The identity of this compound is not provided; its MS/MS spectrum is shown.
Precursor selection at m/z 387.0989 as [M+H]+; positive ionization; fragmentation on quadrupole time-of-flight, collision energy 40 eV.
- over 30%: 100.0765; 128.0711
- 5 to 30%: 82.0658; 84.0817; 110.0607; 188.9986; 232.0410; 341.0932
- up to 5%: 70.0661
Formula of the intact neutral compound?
C16H20Cl2N4O3
Which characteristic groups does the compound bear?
carboxylic acid, amide, tertiary amine, aniline nitrogen, pyridine, piperazine, pyrrolidine
Library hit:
(2R)-1-{2-[4-(3,5-dichloropyridin-2-yl)piperazin-1-yl]-2-oxoethyl}pyrrolidine-2-carboxylic acid
Inferred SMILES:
O=C(O)C1CCCN1CC(=O)N1CCN(c2ncc(Cl)cc2Cl)CC1
